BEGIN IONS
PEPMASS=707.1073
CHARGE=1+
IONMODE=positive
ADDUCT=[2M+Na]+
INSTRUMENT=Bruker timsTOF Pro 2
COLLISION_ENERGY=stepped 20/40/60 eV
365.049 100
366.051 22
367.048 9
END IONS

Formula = C16H11FN4O2S
